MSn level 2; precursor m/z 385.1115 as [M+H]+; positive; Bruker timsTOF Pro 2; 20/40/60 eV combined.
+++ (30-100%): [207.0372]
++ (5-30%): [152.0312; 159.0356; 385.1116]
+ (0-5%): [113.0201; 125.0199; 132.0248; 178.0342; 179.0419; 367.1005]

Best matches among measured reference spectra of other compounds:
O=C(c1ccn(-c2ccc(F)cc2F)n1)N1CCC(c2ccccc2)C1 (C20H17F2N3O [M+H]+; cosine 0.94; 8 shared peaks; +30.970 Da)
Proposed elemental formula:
C19H14F2N4O3
Exercise: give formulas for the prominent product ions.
207.0372 C10H5F2N2O+; 179.0419 C9H5F2N2+; 178.0342 C9H4F2N2+; 159.0356 C9H4FN2+
Give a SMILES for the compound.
CC1Oc2ccc(NC(=O)c3ccn(-c4ccc(F)cc4F)n3)cc2NC1=O
